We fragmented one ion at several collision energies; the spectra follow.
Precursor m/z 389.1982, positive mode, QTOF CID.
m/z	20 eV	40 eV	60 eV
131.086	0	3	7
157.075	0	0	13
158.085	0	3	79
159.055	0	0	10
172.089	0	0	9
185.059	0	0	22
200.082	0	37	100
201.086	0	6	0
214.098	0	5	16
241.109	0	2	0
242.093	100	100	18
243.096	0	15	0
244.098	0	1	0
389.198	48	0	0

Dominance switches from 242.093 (C13H12N3O2+) to 200.082 (C11H10N3O+) across the collision energy range.
ADDUCT: [M+H]+
FRAGMENTS: 242.093 C13H12N3O2+; 214.098 C12H12N3O+; 200.082 C11H10N3O+
FORMULA: C23H24N4O2
SMILES: Cc1nc(-c2cccnc2)[nH]c(=O)c1CCC(=O)NC1(C)Cc2ccccc2C1
